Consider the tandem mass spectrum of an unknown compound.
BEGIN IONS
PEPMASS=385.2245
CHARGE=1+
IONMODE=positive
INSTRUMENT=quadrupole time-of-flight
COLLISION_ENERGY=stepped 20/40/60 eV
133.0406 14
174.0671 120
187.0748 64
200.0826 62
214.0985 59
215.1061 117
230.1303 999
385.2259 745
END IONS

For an [M+H]+ ion, the uncharged species has mass 385.2245 - 1.0073 = 384.2172 Da.
Mass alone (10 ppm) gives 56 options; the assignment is C21H28N4O3, error +2.8 ppm, RDBE 10.
Given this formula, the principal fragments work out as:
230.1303 C13H16N3O+, loss of C8H13NO2
214.0985 C12H12N3O+, loss of C9H17NO2
174.0671 C9H8N3O+, loss of C12H21NO2
Pieces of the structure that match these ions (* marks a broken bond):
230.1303 *C(=O)Nc1ccc2c(c1)nc(C(C)(C)C)n2C
174.0671 *C(=O)Nc1ccc2c(c1)nc(*)n2C
Everything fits Cn1c(C(C)(C)C)nc2cc(NC(=O)C(=O)N3CCOC4(CCC4)C3)ccc21, a C21H28N4O3 molecule.
